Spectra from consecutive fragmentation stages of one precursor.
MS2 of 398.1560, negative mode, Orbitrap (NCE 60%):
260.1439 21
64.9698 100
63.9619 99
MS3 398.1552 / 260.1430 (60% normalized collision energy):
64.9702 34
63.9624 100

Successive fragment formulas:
C18H25FN3O4S-, minus C7H3FO2 gives C11H22N3O2S-
ADDUCT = [M-H]-
FORMULA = C18H26FN3O4S
SMILES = C1CCCC(CN2CCN(S(=O)(=O)c3cc(F)cc(C(=O)O)c3)CC2)N1C
